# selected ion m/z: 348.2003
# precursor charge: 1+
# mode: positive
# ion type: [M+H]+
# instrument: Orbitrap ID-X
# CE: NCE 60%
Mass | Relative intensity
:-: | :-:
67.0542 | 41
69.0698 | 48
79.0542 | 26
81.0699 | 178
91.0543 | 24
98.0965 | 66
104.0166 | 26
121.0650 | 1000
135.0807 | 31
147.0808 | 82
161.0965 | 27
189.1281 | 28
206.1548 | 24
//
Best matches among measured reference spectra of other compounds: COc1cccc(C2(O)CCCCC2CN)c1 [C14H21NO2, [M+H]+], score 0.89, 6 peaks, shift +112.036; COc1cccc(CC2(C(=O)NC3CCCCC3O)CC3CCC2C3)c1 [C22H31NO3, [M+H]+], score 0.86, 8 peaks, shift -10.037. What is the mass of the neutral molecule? 347.1919. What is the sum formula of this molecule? C20H29NO2S. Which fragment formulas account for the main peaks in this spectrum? 147.0808 C10H11O+, 121.0650 C8H9O+, 81.0699 C6H9+. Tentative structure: COc1ccc(C2CCCCN(C(=O)CSC3CCCC3)C2)cc1.
